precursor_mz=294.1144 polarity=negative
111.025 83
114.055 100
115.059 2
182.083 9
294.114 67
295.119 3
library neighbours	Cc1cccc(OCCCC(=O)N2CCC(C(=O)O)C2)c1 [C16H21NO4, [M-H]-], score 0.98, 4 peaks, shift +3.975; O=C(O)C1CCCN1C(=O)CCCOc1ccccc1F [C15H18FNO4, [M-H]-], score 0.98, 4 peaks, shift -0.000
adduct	[M-H]-
formula	C15H18FNO4
fragments	182.083 C9H12NO3-, 114.055 C5H8NO2-, 111.025 C6H4FO-
rdbe	7
smiles	O=C(O)C1CCCN1C(=O)CCCOc1cccc(F)c1
instrument	Bruker timsTOF Pro 2
collision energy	20 eV
ccs	239.4
